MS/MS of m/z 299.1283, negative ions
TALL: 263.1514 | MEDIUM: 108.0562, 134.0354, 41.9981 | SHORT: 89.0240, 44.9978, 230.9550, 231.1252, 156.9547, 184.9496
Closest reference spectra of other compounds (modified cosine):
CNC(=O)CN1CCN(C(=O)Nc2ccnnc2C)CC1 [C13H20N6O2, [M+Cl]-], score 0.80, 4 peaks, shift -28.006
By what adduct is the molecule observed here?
[M+Cl]-
Based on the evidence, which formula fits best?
C13H20N4O2
Precursor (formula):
C13H20ClN4O2-
SMILES:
COC1(C)CCCN(C(=O)Nc2ccnnc2C)C1
Which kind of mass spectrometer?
Orbitrap ID-X
Collision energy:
stepped or merged NCE 15/20/60
